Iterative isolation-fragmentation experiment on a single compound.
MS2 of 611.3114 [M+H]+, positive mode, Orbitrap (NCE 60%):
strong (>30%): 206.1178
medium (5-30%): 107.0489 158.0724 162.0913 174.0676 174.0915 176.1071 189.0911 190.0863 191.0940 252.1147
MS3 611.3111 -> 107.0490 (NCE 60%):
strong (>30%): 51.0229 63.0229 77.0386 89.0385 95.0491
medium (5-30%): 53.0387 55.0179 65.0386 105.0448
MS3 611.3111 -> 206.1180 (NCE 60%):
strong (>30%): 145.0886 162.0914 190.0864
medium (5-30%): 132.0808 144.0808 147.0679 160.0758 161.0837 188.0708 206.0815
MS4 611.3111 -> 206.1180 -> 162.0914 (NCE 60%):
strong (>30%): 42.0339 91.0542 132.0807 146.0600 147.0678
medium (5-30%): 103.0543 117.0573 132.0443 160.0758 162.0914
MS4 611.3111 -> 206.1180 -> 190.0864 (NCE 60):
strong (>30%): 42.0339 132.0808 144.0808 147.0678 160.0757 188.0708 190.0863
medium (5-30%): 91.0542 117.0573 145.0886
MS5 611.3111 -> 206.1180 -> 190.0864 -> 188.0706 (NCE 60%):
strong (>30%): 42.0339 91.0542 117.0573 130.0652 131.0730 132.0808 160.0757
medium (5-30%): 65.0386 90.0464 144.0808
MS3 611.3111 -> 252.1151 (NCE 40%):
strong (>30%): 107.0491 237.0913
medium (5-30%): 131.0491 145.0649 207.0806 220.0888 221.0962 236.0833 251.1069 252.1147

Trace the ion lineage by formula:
C37H43N2O6+ -(C30H36N2O5)-> C7H7O+
C37H43N2O6+ -(C25H27NO4)-> C12H16NO2+ -(C2H4O)-> C10H12NO+
C37H43N2O6+ -(C25H27NO4)-> C12H16NO2+ -(CH4)-> C11H12NO2+ -(H2)-> C11H10NO2+
C37H43N2O6+ -(C20H27N2O4)-> C17H16O2+
Question: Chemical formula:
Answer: C37H42N2O6
Question: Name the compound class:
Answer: Organoheterocyclic compounds > Isoquinolines and derivatives > Benzylisoquinolines
Question: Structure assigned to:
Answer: Liensinine
Question: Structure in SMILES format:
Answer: COc1cc2c(cc1OC)C(Cc1ccc(O)c(Oc3cc4c(cc3OC)CCN(C)C4Cc3ccc(O)cc3)c1)N(C)CC2
Question: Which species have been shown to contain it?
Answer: Nelumbo nucifera
